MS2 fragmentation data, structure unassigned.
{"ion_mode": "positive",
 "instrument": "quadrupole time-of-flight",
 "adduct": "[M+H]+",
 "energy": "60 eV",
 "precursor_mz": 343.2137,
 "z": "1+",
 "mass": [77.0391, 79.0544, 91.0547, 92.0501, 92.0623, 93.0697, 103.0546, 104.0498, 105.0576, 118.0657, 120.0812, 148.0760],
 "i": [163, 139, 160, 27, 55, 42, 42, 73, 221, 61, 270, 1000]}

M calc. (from [M+H]+): 343.2137 - 1.0073 = 342.2064 Da
33 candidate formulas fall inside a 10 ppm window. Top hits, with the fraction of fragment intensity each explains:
C16H27FN4O3 -0.9 ppm, 100%
C19H26N4O2 +2.5 ppm, 98%
C12H23FN10O +7.0 ppm, 100%
Fragment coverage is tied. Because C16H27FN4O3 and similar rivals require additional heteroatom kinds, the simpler C19H26N4O2 is chosen (+2.5 ppm; RDBE 9).
How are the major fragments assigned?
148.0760 C9H10NO+, loss of C10H17N3O
120.0812 C8H10N+, loss of C11H17N3O2
118.0657 C8H8N+, loss of C11H19N3O2
105.0576 C7H7N+, loss of C12H20N3O2
104.0498 C7H6N+, loss of C12H21N3O2
103.0546 C8H7+, loss of C11H20N4O2
91.0547 C7H7+, loss of C12H20N4O2
79.0544 C6H7+, loss of C13H20N4O2
77.0391 C6H5+, loss of C13H22N4O2; phenyl
Annotation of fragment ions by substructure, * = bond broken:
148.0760 *C(=O)c1ccc(N(C)C)cc1
120.0812 *c1ccc(N(C)C)cc1
118.0657 *c1ccc(N(C)C)cc1
79.0544 *c1ccc(*)cc1
Confirmed: Cc1cc(CN2CCCN(C(=O)c3ccc(N(C)C)cc3)CC2)no1 (C19H26N4O2).
